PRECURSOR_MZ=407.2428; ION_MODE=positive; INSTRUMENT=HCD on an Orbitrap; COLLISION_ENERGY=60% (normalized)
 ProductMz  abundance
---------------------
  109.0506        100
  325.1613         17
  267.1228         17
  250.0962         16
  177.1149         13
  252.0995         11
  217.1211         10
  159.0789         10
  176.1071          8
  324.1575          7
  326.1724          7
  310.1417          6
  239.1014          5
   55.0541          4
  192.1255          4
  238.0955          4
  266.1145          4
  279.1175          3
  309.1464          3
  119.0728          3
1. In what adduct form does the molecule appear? [M]+
2. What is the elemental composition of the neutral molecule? C22H29N7O
3. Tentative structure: Cc1cc(N2CCOCC2)ccc1Nc1nc(NC2CCCCC2)c2[nH]cnc2n1
